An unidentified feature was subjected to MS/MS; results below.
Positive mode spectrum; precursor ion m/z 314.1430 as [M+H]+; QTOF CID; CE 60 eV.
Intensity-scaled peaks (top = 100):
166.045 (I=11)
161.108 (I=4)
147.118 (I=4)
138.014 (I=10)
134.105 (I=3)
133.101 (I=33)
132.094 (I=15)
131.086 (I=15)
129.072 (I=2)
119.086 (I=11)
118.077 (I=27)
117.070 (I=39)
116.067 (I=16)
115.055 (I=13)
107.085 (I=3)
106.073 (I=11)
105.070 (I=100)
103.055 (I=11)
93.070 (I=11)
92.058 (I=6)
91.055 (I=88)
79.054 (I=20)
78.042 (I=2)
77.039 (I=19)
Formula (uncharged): C15H23NO4S
Connectivity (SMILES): C(CNC(=O)COC)S(=O)(=O)c1ccc(C(C)(C)C)cc1
